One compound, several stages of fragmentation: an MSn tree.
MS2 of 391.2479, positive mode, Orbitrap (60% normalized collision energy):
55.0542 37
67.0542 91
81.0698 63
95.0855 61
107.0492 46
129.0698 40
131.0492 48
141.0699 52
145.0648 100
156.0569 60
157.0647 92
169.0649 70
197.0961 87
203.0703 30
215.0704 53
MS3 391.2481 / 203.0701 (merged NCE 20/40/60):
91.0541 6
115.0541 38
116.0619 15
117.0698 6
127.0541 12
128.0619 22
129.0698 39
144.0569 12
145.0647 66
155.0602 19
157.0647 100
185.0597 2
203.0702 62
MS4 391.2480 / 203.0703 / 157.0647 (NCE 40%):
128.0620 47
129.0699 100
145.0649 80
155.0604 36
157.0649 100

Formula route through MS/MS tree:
C23H35O5+, minus C11H24O2 gives C12H11O3+, minus CH2O2 gives C11H9O+
Adduct: [M+H]+
Formula: C23H34O5
Smiles: CCCCCC(O)CCC1C(O)CC2Cc3c(cccc3OCC(=O)O)CC21
Name: Treprostinil
